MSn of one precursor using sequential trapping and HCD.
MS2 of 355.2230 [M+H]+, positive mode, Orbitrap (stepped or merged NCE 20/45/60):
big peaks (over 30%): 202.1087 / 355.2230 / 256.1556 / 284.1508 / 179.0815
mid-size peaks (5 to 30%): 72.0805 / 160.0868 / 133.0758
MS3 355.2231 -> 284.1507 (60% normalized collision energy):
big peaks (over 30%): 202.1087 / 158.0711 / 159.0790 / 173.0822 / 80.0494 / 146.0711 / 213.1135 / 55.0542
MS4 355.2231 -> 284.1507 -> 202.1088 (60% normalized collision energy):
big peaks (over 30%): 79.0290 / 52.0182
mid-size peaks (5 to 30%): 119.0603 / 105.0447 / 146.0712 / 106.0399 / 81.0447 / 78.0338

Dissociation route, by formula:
C19H27N6O+ -(C4H9N)-> C15H18N5O+ -(C5H6O)-> C10H12N5+
Question: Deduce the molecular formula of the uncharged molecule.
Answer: C19H26N6O
Question: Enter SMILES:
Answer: Cc1cc(C)n(-c2cncc(N3CCC(C(=O)N4CCCC4)CC3)n2)n1
